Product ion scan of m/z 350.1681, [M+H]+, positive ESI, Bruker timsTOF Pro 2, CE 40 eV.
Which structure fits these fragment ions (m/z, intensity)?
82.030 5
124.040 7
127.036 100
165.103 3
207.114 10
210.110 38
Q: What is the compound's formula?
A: C18H21F2N3O2
Q: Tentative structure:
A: Cc1noc(C)c1C(=O)NC1CCCN(Cc2c(F)cccc2F)C1
